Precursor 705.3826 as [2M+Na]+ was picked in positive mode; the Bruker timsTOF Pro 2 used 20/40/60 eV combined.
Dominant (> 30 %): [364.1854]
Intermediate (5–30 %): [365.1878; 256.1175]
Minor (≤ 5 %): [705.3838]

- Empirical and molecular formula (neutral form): C17H23N7O
- Molecular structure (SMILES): Cc1nn(C)c(C)c1-c1cc(C(=O)N(C)C(C)c2cnn(C)c2)[nH]n1
- Compound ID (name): N,1',3',5'-tetramethyl-N-[1-(1-methyl-1H-pyrazol-4-yl)ethyl]-1H,1'H-[3,4'-bipyrazole]-5-carboxamide
